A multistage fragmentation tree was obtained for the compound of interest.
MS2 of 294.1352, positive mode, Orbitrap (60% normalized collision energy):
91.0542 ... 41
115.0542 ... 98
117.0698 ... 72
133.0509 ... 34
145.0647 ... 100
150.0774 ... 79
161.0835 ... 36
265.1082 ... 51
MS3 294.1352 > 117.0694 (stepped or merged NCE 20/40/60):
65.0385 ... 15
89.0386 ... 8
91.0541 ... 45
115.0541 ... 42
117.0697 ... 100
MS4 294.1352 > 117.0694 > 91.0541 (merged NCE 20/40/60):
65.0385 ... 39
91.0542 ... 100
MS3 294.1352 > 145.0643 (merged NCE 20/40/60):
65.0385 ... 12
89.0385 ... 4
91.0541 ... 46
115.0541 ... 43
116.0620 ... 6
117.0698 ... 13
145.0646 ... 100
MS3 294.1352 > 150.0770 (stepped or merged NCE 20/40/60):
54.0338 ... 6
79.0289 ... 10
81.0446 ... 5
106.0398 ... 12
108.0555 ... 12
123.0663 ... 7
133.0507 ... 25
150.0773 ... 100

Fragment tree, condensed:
C16H16N5O+ -(C7H7N5O)-> C9H9+ -(C2H2)-> C7H7+
C16H16N5O+ -(C6H7N5)-> C10H9O+
C16H16N5O+ -(C10H8O)-> C6H8N5+
adduct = [M+H-H2O]+
formula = C16H17N5O2
smiles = Cn1cnc2c(NCC(O)c3ccc4c(c3)CCO4)ncnc21
